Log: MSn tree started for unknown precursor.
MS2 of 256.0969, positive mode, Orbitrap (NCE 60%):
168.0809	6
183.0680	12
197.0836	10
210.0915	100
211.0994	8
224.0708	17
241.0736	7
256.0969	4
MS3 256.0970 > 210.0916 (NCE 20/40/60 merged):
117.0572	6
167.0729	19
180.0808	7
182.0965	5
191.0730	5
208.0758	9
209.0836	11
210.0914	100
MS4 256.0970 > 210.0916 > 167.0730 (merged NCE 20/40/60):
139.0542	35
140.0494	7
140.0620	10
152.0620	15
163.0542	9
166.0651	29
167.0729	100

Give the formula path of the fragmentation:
C15H14NO3+ -(CH2O2)-> C14H12NO+ -(C2H3O)-> C12H9N+
Which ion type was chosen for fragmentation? [M+H]+. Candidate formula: C15H13NO3. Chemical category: Benzopyrans / 1-benzopyrans. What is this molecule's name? pranoprofen. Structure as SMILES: CC(C(=O)O)c1ccc2c(c1)Cc1cccnc1O2.
